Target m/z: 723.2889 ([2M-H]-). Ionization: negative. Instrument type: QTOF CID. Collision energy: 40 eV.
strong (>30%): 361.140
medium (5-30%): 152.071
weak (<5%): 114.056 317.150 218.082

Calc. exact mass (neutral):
362.1478
Formula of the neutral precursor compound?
C18H22N2O6
Can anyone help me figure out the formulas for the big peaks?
361.140 C18H21N2O6-; 317.150 C17H21N2O4-; 218.082 C12H12NO3-; 152.071 C8H10NO2-; 114.056 C5H8NO2-
Compound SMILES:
COc1ccc(N2CC(C(=O)N3CCCC3C(=O)O)CC2=O)c(OC)c1
